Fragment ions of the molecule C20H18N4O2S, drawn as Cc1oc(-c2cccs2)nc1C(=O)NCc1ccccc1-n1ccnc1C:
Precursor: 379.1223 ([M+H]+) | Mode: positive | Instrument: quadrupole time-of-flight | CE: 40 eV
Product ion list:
103.0548:12 110.9903:2 122.0065:10 130.0657:100 150.0016:2 157.0767:23 164.0171:10 166.0331:3 171.0924:15 192.0122:36 214.0983:13 379.1227:18
Collision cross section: 191.7
